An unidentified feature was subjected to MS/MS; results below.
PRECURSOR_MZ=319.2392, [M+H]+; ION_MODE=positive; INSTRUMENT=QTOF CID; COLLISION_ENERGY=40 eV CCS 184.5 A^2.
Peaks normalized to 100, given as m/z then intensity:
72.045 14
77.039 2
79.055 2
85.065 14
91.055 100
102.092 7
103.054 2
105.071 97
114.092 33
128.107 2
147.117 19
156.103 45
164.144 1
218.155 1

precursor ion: C19H31N2O2+
fragments: 156.103 C8H14NO2+, 147.117 C11H15+, 114.092 C6H12NO+, 105.071 C8H9+, 72.045 C3H6NO+
formula: C19H30N2O2
groups: amide, benzene ring
smiles: CC(NC(=O)CCNC(=O)C(C)(C)C)C(C)(C)c1ccccc1
